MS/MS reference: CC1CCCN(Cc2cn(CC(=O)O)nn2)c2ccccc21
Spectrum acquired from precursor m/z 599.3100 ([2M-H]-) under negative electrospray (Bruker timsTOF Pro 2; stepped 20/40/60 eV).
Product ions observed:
Intense (above 30% of base peak): [299.152,160.112]
Moderate (5-30%): [255.162]
Faint (below 5%): [158.099]
CCS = 243.1
